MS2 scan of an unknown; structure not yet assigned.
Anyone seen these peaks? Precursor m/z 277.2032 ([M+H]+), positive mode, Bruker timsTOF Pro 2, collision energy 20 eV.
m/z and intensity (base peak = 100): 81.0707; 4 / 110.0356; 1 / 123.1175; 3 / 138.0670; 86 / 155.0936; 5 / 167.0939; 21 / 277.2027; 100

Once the [M+H]+ adduct is accounted for, M = 277.2032 - 1.0073 = 276.1959 Da.
10 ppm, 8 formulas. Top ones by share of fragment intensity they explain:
C12H25FN4O2 -0.8 ppm, 6%
C13H29N2O2P -2.7 ppm, 6%
C15H24N4O +3.3 ppm, 100%
Assigned: C15H24N4O; ppm error +3.3; rings + double bonds 6.
Interpreting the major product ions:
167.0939 C7H11N4O+, loss of C8H14
155.0936 C6H11N4O+, loss of C9H14
138.0670 C6H8N3O+, loss of C9H17N
123.1175 C9H15+, loss of C6H10N4O
81.0707 C6H9+, loss of C9H16N4O
Q: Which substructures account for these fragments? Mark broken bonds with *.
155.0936 *N(*)C(=O)c1nn(CC)nc1C
138.0670 *C(=O)c1nn(CC)nc1C
123.1175 *CCC(C)C1(C*)CCC1
81.0707 *C(C)C1(*)CCC1
Matched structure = 6-(2-ethyl-5-methyl-2H-1,2,3-triazole-4-carbonyl)-9-methyl-6-azaspiro[3.5]nonane, C15H24N4O, CCn1nc(C)c(C(=O)N2CCC(C)C3(CCC3)C2)n1
